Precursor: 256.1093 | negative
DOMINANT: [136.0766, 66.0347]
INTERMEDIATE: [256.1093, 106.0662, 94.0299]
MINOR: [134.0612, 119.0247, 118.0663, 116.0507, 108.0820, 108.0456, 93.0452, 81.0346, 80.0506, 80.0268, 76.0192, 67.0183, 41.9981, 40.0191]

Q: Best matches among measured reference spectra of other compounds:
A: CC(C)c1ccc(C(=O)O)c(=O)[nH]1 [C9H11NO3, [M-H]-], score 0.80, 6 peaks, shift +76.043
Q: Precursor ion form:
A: [M-H]-
Q: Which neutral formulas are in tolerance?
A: C14H15N3O2 (+0.6 ppm), C11H19ClF3N (+3.0 ppm), C8H21Cl2N5 (-3.2 ppm), C11H16FN3O3 (-3.9 ppm), C9H16ClN7 (+3.9 ppm); 8 CHNOPSFCl formulas within 5 ppm
Q: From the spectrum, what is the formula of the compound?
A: C14H15N3O2
Q: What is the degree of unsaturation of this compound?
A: 9
Q: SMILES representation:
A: O=C(Nc1ccncc1)N1CCCC1c1ccco1
Q: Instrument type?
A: Orbitrap ID-X, MSn scans merged into one pseudo-MS2
Q: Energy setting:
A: stepped or merged NCE 20/30/40/60
